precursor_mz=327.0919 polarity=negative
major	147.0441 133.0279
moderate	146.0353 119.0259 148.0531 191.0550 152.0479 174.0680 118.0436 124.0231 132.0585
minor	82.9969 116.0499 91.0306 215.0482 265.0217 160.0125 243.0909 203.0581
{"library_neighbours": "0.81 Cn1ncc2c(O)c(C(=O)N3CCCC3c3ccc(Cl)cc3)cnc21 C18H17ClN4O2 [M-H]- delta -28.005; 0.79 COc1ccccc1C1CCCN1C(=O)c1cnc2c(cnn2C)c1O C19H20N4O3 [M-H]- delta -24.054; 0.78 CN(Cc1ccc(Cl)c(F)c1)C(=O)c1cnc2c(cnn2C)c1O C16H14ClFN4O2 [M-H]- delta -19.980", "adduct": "[M-H]-", "neutral_mass": "328.0994", "formula": "C16H16N4O2S", "smiles": "c1csc(C2CCCN2C(=O)c2cnc3c(cnn3C)c2O)c1", "instrument": "Bruker timsTOF Pro 2", "collision_energy": "60 eV", "ccs": "177.6"}
